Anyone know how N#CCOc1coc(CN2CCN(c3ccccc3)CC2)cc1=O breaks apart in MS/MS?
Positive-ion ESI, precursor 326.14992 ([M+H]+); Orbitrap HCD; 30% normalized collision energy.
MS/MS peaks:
mz <- c(120.08034, 149.02303, 159.09126, 160.09915, 162.11487, 175.12305, 286.13156, 326.14920)
intensity <- c(647, 330, 495, 999, 770, 189, 954, 544)
